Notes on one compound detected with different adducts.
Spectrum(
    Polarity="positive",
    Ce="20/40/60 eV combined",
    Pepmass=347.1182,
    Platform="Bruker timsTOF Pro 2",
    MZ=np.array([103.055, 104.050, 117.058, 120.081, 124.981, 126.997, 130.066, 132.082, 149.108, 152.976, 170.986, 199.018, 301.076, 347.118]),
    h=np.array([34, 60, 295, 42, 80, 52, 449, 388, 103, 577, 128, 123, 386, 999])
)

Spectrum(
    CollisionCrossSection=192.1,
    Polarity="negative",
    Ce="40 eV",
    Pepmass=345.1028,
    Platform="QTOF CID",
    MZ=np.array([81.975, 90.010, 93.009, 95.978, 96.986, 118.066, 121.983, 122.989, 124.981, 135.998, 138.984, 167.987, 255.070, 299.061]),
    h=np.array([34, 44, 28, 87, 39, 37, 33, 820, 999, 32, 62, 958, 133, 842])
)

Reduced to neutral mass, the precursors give 346.1109 from 347.1182 as [M+H]+, 346.1101 from 345.1028 as [M-H]-.
FORMULA: C16H18N4O3S
FRAGMENTS: from the [M+H]+ precursor, 301.076 C14H13N4O2S+; 152.976 C5HN2O2S+; 132.082 C9H10N+; 130.066 C9H8N+; 117.058 C8H7N+
SMILES: CCOC(=O)Nc1scnc1C(=O)NCC1(c2ccncc2)CC1
